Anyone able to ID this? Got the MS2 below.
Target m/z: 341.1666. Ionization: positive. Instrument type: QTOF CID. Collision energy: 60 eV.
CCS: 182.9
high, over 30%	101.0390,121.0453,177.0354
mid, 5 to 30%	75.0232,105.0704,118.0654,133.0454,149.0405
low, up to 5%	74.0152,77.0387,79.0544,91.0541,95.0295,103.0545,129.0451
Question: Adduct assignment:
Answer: [M+H]+
Question: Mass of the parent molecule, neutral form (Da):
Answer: 340.1587
Question: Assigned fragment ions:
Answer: 177.0354 C10H6FO2+, 149.0405 C9H6FO+, 121.0453 C8H6F+, 105.0704 C8H9+, 101.0390 C8H5+
Question: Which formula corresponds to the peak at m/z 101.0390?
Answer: C8H5+
Question: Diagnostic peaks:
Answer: 91.0541 = benzyl/tropylium; 77.0387 = phenyl
Question: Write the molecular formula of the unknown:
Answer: C20H21FN2O2
Question: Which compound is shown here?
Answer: N-({2-[(dimethylamino)methyl]phenyl}methyl)-5-fluoro-3-methyl-1-benzofuran-2-carboxamide
Question: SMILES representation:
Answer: Cc1c(C(=O)NCc2ccccc2CN(C)C)oc2ccc(F)cc12
